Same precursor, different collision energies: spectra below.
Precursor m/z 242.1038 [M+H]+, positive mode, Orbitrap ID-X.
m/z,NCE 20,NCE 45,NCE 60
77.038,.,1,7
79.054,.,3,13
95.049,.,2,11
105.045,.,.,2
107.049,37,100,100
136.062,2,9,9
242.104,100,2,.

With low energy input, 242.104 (C12H12N5O+) is the prominent product ion; with high energy input, 107.049 (C7H7O+) is.
Determine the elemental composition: C12H11N5O
Which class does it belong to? Imidazopyrimidines / Purines and purine derivatives
Structure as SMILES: c1nc(NCc2cccc(O)c2)c2[nH]cnc2n1
Can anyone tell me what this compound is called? 3-[(9H-purin-6-ylamino)methyl]phenol
